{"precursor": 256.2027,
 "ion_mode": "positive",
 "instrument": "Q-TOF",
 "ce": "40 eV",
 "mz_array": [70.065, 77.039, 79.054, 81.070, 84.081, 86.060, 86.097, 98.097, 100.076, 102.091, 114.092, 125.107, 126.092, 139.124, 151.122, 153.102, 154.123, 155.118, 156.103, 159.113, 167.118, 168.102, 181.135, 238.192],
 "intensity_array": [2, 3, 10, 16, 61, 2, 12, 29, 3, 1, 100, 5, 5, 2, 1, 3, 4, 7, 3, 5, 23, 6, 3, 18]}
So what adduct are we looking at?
[M+H]+
Give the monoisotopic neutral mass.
255.1947
What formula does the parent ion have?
C13H26N3O2+
Interpreted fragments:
114.092 C6H12NO+; 98.097 C6H12N+; 84.081 C5H10N+
Assign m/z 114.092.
C6H12NO+
Product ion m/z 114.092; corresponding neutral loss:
C7H14N2O
Which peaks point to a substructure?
84.081 = tetrahydropyridinium (piperidine type)
Formula:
C13H25N3O2
How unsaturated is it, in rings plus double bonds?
3
Notes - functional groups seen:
amide; primary amine; tertiary amine; piperidine; morpholine
Which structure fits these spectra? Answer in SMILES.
CCN1CCOC(C(=O)N2CCCCC2CN)C1
